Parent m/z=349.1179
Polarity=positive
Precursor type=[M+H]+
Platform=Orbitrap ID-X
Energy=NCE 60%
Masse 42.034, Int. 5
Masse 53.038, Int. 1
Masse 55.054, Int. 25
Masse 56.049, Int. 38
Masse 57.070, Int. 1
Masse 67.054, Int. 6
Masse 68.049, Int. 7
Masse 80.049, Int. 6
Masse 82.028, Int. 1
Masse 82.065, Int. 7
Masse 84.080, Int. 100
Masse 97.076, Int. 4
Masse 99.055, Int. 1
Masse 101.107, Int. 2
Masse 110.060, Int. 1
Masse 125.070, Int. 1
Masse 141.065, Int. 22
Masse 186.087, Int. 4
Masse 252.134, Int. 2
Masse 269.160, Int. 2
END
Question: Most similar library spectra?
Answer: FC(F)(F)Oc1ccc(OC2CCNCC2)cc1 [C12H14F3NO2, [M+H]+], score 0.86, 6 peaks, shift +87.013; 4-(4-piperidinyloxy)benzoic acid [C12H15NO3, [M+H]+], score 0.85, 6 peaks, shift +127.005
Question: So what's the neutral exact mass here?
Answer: 348.1104
Question: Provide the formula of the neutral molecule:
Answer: C12H20N4O6S
Question: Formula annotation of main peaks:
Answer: 141.065 C6H9N2O2+, 84.080 C5H10N+, 82.065 C5H8N+, 80.049 C5H6N+, 68.049 C4H6N+, 67.054 C5H7+, 56.049 C3H6N+, 55.054 C4H7+
Question: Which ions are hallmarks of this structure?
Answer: 84.080 = tetrahydropyridinium (piperidine type)
Question: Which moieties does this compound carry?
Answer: amide, secondary amine, urea, piperidine
Question: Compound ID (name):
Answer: Relebactam
Question: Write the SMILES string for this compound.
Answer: O=C(NC1CCNCC1)C1CCC2CN1C(=O)N2OS(=O)(=O)O
